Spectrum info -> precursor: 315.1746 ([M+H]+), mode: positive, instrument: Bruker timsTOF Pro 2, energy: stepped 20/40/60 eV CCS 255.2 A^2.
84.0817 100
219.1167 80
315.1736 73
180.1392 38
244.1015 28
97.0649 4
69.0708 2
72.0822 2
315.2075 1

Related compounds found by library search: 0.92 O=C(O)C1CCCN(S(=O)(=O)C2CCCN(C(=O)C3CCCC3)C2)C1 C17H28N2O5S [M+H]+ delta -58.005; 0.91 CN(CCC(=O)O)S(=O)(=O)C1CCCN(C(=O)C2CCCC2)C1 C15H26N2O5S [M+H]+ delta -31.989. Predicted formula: C15H26N2O3S. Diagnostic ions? 84.0817 = tetrahydropyridinium (piperidine type). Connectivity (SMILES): C(=O)(C1CCCC1)N1CCCC(S(=O)(=O)N2CCCC2)C1.
